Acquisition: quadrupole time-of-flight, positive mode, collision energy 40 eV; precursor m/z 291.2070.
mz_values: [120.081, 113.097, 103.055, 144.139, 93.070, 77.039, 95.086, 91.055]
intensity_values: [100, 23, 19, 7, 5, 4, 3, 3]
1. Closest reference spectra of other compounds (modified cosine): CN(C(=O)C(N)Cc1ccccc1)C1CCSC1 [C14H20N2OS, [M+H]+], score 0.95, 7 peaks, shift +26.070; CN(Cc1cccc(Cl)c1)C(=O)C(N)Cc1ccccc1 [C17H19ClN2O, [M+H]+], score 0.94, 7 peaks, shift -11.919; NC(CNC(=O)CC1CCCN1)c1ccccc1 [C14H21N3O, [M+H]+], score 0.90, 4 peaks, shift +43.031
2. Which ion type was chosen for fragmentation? [M+H]+
3. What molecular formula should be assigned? C17H26N2O2
4. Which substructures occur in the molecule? amide; primary amine; benzene ring
5. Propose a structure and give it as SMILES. CN(CCC1CCOCC1)C(=O)C(N)Cc1ccccc1
